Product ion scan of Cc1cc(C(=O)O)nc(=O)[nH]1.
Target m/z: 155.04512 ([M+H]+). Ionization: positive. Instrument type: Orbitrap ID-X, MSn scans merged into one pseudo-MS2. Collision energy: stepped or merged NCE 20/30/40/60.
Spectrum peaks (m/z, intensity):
major:
66.03359	109.03941 [C5H5N2O+]	155.04493 [C6H7N2O3+]
moderate:
40.01816	42.03373	54.03368	56.04927	68.01284	69.00807
minor:
41.03846	44.01297	127.04996 [C5H7N2O2+]
